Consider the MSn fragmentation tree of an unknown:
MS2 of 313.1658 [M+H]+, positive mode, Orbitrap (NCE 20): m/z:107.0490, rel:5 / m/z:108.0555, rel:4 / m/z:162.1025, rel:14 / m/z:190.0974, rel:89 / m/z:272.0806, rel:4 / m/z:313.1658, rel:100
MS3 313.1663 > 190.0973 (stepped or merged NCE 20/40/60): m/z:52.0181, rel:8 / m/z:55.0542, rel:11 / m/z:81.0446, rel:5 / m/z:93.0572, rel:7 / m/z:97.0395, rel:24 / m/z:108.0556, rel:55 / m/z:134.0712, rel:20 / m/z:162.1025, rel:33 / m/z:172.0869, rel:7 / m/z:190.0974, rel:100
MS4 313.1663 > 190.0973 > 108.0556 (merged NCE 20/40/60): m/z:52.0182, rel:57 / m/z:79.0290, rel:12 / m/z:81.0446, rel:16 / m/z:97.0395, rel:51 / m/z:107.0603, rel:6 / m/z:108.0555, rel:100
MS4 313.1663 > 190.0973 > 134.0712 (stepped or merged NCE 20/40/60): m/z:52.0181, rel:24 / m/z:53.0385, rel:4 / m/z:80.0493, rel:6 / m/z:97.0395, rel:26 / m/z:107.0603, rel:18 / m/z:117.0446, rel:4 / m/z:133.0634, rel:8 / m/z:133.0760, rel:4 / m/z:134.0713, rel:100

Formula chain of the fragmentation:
C17H21N4O2+ -(C7H9NO)-> C10H12N3O+ -(C5H6O)-> C5H6N3+
C17H21N4O2+ -(C7H9NO)-> C10H12N3O+ -(C3H4O)-> C7H8N3+
formula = C17H20N4O2
smiles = O=C(NCc1cccc(O)c1)C1CCN(c2cnccn2)CC1
